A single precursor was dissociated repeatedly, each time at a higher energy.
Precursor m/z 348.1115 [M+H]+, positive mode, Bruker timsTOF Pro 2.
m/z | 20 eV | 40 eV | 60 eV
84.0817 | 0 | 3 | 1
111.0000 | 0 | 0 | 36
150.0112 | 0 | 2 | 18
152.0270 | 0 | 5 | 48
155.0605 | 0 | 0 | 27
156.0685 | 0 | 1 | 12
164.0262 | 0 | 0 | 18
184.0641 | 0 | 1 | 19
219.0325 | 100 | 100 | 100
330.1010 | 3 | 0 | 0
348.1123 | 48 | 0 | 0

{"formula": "C17H18ClN3O3", "smiles": "C(=O)(O)C1CCCN(C(=O)c2cnn(-c3cccc(Cl)c3)c2C)C1"}
